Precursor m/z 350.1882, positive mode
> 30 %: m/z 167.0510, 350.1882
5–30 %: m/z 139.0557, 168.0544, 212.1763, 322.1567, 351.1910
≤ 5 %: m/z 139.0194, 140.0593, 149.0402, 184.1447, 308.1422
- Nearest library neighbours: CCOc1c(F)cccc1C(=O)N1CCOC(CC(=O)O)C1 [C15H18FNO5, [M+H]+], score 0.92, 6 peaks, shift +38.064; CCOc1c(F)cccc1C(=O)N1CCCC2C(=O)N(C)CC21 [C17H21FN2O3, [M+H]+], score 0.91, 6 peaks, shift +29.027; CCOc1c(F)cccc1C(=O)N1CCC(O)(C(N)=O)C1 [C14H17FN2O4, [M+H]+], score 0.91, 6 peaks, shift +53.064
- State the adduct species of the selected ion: [M+H]+
- Identify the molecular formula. C18H24FN3O3
- What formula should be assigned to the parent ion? C18H25FN3O3+
- DBE: 8
- Compound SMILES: CCOc1c(F)cccc1C(=O)N1CCC2C(C1)NC(=O)N2C(C)C
- MS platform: Bruker timsTOF Pro 2
- Collision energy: 20 eV
- CCS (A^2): 171.1
